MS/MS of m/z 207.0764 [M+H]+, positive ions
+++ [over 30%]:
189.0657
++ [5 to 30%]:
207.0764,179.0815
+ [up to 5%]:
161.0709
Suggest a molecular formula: C10H10N2O3. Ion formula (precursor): C10H11N2O3+. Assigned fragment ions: 189.0657 C10H9N2O2+; 179.0815 C9H11N2O2+. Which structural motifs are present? carboxylic acid, urea, benzene ring. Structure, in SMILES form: O=C(O)c1cccc(N2CCNC2=O)c1. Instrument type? Orbitrap ID-X. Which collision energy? NCE 20%.
